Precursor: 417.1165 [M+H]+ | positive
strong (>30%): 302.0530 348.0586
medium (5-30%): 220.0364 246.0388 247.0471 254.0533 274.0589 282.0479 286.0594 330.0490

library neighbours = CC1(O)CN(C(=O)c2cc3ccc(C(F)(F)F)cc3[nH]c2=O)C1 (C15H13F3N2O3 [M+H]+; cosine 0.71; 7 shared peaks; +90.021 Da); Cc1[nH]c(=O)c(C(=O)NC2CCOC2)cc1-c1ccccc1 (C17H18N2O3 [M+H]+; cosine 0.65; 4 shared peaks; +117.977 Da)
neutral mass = 416.1096
formula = C20H15F3N4O3
class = Diazanaphthalenes / Naphthyridines
smiles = NC1C2CN(c3nc4c(cc3F)c(=O)c(C(=O)O)cn4-c3ccc(F)cc3F)CC12
name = Trovafloxacin
instrument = Orbitrap ID-X
collision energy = NCE 60
